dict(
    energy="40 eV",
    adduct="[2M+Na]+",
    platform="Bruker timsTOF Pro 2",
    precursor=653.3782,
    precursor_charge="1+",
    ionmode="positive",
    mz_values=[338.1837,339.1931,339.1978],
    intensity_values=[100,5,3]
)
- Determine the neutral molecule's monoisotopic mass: 315.1947
- What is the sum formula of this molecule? C18H25N3O2
